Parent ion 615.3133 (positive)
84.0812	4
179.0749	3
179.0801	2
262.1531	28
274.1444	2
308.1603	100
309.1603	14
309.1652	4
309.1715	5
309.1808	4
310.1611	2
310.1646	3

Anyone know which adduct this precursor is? [2M+H]+
Formula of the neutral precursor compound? C15H21N3O4
Give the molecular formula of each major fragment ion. 308.1603 C15H22N3O4+, 262.1531 C14H20N3O2+, 84.0812 C5H10N+
Structural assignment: CCCCn1nc(C(=O)N2CCC(C)(C(=O)O)C2)ccc1=O
MS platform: Bruker timsTOF Pro 2
Which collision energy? 40 eV
CCS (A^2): 240.7
